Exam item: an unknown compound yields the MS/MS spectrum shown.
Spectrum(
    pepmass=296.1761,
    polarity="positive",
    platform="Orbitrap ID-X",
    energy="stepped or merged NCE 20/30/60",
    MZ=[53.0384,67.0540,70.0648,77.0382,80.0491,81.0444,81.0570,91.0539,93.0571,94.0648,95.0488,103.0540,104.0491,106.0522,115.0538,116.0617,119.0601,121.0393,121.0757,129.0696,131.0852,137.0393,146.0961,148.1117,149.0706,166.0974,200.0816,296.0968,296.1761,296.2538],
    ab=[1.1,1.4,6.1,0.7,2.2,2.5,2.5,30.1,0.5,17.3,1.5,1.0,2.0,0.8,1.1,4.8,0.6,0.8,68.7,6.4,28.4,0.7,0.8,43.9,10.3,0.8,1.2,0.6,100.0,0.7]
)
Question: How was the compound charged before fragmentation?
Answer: [M+H]+
Question: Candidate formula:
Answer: C18H21N3O
Question: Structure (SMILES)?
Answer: O=C(C1CCc2[nH]ncc2C1)N1CCCC1c1ccccc1
